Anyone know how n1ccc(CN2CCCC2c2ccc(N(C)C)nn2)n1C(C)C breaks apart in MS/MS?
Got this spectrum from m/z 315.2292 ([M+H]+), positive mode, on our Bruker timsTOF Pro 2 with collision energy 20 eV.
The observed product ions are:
M (5-30%)	123.092 [C7H11N2+],164.119 [C9H14N3+],176.119 [C10H14N3+],191.130 [C10H15N4+],192.148,205.145 [C11H17N4+],246.172
S (>30%)	315.230 [C17H27N6+]
Ion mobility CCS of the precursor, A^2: 172.1
